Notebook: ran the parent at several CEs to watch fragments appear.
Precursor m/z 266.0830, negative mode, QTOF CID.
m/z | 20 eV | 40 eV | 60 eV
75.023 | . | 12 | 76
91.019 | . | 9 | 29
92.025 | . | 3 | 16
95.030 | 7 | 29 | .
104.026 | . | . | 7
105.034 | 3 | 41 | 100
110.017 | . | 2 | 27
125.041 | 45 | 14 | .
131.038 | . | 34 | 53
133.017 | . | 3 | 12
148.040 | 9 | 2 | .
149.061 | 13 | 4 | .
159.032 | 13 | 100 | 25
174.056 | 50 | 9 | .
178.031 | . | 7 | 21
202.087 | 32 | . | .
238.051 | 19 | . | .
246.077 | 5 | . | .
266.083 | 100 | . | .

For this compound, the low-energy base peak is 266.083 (C13H13FNO4-) and the high-energy base peak is 105.034 (C7H5O-).
Adduct: [M-H]-
Formula: C13H14FNO4
Smiles: OC(=O)C1(NC(=O)c2cccc(OC)c2F)CCC1
